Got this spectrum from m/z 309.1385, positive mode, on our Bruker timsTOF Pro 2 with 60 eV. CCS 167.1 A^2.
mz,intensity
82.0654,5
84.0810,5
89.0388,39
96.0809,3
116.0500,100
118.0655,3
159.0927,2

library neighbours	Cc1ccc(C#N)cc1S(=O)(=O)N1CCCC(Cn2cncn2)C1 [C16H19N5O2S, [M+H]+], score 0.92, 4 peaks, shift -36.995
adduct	[M+H]+
neutral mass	308.1307
formula	C14H20N4O2S
precursor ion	C14H21N4O2S+
fragments	118.0655 C8H8N+; 116.0500 C8H6N+; 96.0809 C6H10N+; 89.0388 C7H5+; 84.0810 C5H10N+; 82.0654 C5H8N+
smiles	N#Cc1ccccc1CN1CCCC(CNS(N)(=O)=O)C1
name	N-({1-[(2-cyanophenyl)methyl]piperidin-3-yl}methyl)aminosulfonamide
